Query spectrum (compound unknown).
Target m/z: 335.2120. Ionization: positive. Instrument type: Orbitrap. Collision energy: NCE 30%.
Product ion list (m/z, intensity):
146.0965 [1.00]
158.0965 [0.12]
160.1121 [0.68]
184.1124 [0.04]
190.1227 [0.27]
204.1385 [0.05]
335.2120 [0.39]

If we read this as [M+H]+, the neutral should be 335.2120 - 1.0073 = 334.2047 Da.
Only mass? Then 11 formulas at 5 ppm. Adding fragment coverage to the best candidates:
C14H28ClFN6 -0.2 ppm, 2%
C22H26N2O +0.6 ppm, 100%
C12H24F2N8O +1.8 ppm, 4%
C19H27FN2O2 -2.8 ppm, 100%
Rather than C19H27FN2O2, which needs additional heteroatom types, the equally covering C22H26N2O is selected (+0.6 ppm, RDBE 11).
The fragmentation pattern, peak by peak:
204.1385 C13H18NO+, loss of C9H9N
190.1227 C12H16NO+, loss of C10H11N
184.1124 C13H14N+, loss of C9H13NO
160.1121 C11H14N+, loss of C11H13NO
158.0965 C11H12N+, loss of C11H15NO
146.0965 C10H12N+, loss of C12H15NO
Bond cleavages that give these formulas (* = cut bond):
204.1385 *CC(O)Cn1c(C)c(C)c2ccccc21
190.1227 *CC(O)CN1CCc2ccccc2C1
184.1124 *CC(*)Cn1c(C)c(C)c2ccccc21
160.1121 *Cn1c(C)c(C)c2ccccc21
The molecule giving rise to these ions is Cc1c(C)n(CC(O)CN2CCc3ccccc3C2)c2ccccc12 (C22H26N2O).
